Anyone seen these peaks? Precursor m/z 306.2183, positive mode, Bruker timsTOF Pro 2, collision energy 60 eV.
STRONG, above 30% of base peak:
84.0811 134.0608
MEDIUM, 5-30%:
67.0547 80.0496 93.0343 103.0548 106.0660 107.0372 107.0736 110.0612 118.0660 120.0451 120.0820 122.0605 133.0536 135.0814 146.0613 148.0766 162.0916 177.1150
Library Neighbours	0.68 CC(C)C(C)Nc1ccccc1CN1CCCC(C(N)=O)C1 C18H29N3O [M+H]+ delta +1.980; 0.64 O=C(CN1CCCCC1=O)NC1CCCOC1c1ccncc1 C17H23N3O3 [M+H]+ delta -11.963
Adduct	[M+H]+
Candidate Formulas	C14H28FN3O3 (-1.5 ppm), C17H27N3O2 (+2.3 ppm), C15H32NO3P (-3.1 ppm), C10H24FN9O (+7.3 ppm), C14H31N3O2S (-8.8 ppm); 9 CHNOPSFCl formulas within 10 ppm
Formula	C17H27N3O2
Smiles	CCCOc1cccc(NC2CCN(C(=O)NCC)CC2)c1
